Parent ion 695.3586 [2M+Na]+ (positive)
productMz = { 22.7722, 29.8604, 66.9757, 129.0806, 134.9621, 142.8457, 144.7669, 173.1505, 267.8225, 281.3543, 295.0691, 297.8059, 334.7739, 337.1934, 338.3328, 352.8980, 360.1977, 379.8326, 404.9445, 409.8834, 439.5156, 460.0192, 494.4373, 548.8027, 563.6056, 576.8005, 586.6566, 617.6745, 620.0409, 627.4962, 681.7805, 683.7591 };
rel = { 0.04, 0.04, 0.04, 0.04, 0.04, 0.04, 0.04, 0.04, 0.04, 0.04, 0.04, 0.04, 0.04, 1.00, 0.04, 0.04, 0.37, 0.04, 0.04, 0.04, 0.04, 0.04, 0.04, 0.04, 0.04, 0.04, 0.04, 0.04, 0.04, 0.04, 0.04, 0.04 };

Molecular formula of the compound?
C18H25FN2O3
Molecular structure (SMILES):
O=C(NC1CCC(O)CC1)N1CCCC1COc1ccc(F)cc1
Instrument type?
Bruker timsTOF Pro 2
Energy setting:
stepped 20/40/60 eV
Collision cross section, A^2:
252.1
